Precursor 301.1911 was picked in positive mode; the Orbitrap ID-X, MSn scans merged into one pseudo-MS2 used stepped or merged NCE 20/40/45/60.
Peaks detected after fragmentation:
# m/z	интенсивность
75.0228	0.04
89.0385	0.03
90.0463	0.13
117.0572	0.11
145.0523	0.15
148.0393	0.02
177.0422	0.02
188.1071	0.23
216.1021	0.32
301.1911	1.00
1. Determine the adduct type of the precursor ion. [M+H]+
2. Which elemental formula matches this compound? C18H24N2O2
3. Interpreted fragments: 216.1021 C13H14NO2+, 188.1071 C12H14NO+, 145.0523 C9H7NO+, 117.0572 C8H7N+, 75.0228 C6H3+
